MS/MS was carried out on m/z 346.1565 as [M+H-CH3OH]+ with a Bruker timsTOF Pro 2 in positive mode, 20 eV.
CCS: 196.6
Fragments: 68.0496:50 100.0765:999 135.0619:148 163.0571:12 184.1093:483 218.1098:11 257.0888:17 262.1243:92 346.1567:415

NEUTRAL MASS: 377.1739
FORMULA: C22H23N3O3
PRECURSOR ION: C21H20N3O2+
SMILES: COc1ccc2nc(O)c(C(=O)N3CCN(Cc4ccccc4)CC3)cc2c1
